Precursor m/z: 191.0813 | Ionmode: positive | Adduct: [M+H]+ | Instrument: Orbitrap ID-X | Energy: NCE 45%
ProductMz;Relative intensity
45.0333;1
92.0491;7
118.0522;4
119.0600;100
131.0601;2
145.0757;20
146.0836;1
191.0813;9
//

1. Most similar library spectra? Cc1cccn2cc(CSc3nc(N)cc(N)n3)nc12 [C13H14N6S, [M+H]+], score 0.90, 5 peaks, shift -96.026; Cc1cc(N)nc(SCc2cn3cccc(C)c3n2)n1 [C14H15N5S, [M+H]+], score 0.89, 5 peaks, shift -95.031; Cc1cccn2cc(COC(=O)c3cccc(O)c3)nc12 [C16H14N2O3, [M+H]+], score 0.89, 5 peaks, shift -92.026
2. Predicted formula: C10H10N2O2
3. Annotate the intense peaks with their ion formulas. 145.0757 C9H9N2+, 119.0600 C7H7N2+, 118.0522 C7H6N2+
4. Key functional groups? carboxylic acid; benzene ring; imidazole
5. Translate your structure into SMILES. CC(C(=O)O)n1cnc2ccccc21
